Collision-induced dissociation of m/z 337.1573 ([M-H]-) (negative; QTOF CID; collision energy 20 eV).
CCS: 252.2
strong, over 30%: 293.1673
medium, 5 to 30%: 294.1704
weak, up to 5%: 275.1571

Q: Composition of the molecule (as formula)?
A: C17H23FN2O4
Q: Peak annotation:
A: 293.1673 C16H22FN2O2-; 275.1571 C16H20FN2O-
Q: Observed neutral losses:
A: CO2 (carbon dioxide) to 293.1673
Q: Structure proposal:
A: CC(C(=O)O)C(=O)NC(C)c1cc(F)ccc1N1CCC(O)CC1
